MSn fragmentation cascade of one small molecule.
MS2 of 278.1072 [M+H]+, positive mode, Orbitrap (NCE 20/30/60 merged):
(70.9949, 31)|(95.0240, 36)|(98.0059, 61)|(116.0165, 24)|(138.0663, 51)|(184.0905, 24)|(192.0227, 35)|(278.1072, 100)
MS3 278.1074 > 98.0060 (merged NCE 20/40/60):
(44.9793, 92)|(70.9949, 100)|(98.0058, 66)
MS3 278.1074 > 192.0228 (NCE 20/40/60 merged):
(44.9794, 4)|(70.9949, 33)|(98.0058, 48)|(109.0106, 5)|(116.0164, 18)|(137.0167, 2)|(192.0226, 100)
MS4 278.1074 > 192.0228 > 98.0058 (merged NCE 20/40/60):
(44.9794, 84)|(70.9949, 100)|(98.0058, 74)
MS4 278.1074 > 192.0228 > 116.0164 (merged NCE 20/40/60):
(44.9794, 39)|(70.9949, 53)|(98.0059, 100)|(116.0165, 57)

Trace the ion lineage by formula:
C12H16N5OS+ -(C8H12N4O)-> C4H4NS+
FORMULA	C12H15N5OS
SMILES	O=C(c1ccn[nH]1)N1CCN(Cc2cscn2)CC1
